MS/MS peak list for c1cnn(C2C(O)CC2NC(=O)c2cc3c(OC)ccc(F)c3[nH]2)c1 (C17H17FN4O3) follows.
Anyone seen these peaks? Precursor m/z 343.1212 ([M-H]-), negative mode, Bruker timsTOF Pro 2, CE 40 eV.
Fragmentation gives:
above 30% of base peak: m/z 108.0198; 149.0268; 165.0409; 192.0342; 297.1313
5-30%: m/z 178.0243; 218.0505
